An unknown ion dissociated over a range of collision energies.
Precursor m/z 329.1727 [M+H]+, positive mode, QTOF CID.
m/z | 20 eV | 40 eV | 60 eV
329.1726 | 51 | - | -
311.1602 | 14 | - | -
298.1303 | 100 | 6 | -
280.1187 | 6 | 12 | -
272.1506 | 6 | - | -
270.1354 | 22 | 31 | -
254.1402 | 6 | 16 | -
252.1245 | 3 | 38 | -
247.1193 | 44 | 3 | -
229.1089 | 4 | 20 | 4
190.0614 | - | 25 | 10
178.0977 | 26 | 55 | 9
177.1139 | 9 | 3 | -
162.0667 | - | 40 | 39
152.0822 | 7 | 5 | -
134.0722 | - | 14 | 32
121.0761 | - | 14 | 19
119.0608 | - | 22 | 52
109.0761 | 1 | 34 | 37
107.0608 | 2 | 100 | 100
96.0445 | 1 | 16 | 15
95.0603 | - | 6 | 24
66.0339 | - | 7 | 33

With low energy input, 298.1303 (C15H16N5O2+) is the prominent product ion; with high energy input, 107.0608 (C6H7N2+) is.
Which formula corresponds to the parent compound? C16H20N6O2. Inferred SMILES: Cc1cc(C(=O)NC2CC(=O)N(C)C2c2ccnn2C)nc(C)n1. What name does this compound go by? 2,6-dimethyl-N-[(2R,3R)-1-methyl-2-(1-methyl-1H-pyrazol-5-yl)-5-oxopyrrolidin-3-yl]pyrimidine-4-carboxamide.
